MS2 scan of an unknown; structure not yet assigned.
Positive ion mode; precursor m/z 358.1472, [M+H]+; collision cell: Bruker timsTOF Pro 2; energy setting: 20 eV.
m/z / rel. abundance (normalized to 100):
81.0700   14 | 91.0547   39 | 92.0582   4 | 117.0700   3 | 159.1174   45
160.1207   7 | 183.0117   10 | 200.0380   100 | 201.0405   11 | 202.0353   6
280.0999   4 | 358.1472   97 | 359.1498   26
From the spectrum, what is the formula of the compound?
C20H23NO3S
Top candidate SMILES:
CS(=O)(=O)c1cccc(C(=O)NCC2(c3ccccc3)CCCC2)c1
